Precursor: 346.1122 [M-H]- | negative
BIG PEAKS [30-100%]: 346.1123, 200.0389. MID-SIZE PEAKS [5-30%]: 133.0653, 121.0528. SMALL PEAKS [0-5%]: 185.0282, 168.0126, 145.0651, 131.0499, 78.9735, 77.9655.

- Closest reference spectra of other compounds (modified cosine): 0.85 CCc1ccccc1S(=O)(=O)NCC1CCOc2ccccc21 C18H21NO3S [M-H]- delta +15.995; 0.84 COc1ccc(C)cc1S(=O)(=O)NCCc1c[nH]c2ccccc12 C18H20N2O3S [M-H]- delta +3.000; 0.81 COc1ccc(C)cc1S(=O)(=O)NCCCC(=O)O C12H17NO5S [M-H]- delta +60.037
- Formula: C18H21NO4S
- Label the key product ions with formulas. 200.0389 C8H10NO3S-; 185.0282 C8H9O3S-; 133.0653 C9H9O-
- Canonical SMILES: COc1ccc(C)cc1S(=O)(=O)NCC1CCOc2ccccc21
- Proposed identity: N-[(3,4-dihydro-2H-1-benzopyran-4-yl)methyl]-2-methoxy-5-methylbenzene-1-sulfonamide
- MS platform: Bruker timsTOF Pro 2
- Collision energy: 20/40/60 eV combined
- CCS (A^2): 183.3
